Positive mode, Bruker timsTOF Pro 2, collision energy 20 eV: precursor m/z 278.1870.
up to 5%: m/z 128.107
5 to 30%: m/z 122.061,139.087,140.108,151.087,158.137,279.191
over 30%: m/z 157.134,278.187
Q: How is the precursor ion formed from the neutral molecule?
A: [M+H]+
Q: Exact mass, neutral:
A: 277.1790
Q: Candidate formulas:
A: C8H23N9S (0.0 ppm), C12H24FN3O3 (-1.6 ppm), C15H23N3O2 (+2.5 ppm), C10H24ClN7 (+5.6 ppm), C8H20FN9O (+8.1 ppm); 8 CHNOPSFCl formulas within 10 ppm
Q: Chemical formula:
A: C15H23N3O2
Q: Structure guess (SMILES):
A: Cc1ccc(O)c(CNCCC(=O)N2CCCCC2)n1
